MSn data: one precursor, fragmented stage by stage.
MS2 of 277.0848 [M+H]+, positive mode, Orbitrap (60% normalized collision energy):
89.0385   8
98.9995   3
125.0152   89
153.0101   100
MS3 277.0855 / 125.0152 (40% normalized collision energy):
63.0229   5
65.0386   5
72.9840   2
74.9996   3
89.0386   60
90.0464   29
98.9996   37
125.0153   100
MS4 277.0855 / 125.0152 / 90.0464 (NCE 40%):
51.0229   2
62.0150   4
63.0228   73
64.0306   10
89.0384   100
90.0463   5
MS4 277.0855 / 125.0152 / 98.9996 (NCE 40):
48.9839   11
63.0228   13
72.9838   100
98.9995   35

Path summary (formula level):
C13H14ClN4O+, minus C6H8N4O gives C7H6Cl+, minus Cl gives C7H6+
C13H14ClN4O+, minus C6H8N4O gives C7H6Cl+, minus C2H2 gives C5H4Cl+
{"formula": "C13H13ClN4O", "smiles": "Cc1cccc(C(=O)N2CCn3cnnc3C2)c1Cl"}
